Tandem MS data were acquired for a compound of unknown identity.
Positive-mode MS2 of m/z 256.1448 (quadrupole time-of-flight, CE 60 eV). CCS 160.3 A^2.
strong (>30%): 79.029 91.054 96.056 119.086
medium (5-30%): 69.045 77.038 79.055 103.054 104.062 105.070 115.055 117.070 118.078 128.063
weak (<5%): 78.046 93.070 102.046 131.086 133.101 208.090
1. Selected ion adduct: [M+H]+
2. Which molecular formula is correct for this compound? C15H17N3O
3. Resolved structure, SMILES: Cc1cc(C)cc(CCC(=O)Nc2cnccn2)c1
